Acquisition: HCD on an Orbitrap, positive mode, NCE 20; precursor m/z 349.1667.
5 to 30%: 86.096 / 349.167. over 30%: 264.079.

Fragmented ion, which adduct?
[M+H]+
Molecular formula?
C19H25ClN2O2
Which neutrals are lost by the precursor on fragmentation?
C5H11N (piperidine) to 264.079
Please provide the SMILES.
O=C(Cc1c(Cl)cccc1C(=O)N1CCCCC1)N1CCCCC1
